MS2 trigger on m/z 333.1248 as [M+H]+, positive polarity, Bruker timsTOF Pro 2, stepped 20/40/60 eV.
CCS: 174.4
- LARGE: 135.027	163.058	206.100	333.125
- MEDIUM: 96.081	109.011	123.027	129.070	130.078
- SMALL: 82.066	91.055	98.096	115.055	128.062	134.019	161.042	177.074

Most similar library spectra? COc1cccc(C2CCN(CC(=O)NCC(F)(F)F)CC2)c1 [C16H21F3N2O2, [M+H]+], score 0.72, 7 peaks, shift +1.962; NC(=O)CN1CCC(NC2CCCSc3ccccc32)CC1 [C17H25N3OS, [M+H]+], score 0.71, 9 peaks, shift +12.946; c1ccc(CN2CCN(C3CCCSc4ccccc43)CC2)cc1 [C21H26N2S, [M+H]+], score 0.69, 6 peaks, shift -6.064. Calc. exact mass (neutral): 332.1170. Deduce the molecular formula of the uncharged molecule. C15H19F3N2OS. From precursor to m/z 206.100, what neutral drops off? C3H4F3NO. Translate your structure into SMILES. O=C(CN1CCC(CSc2ccccc2)C1)NCC(F)(F)F.
